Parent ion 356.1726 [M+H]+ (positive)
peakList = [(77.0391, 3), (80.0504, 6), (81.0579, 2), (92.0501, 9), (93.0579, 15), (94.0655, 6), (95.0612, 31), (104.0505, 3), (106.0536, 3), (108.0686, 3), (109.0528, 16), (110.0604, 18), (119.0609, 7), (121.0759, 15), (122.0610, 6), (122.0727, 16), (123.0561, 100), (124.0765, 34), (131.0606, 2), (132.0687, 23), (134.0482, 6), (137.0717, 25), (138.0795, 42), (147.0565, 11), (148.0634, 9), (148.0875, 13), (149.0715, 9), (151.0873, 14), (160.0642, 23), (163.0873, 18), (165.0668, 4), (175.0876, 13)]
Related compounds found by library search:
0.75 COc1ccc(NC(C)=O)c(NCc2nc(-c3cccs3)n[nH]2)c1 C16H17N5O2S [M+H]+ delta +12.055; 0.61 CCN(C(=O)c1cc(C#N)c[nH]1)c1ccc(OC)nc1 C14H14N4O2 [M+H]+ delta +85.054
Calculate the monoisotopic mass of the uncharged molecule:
355.1644
Possible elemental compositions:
C11H27ClN7O2P (+0.2 ppm), C10H23ClFN9O2 (+1.7 ppm), C18H21N5O3 (+2.5 ppm), C14H29NO7S (-3.2 ppm), C10H26ClN9OS (-4.6 ppm); 45 CHNOPSFCl formulas within 10 ppm
State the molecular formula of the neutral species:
C18H21N5O3
Main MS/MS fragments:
163.0873 C9H11N2O+; 137.0717 C7H9N2O+; 132.0687 C8H8N2+; 124.0765 C7H10NO+; 95.0612 C5H7N2+
Annotation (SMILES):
COc1ccc(NC(C)=O)c(NCc2cc(-c3cnn(C)c3C)no2)c1
Name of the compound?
N-[2-({[3-(1,5-dimethyl-1H-pyrazol-4-yl)-1,2-oxazol-5-yl]methyl}amino)-4-methoxyphenyl]acetamide
Instrument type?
Bruker timsTOF Pro 2
Which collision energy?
60 eV
CCS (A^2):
186.8
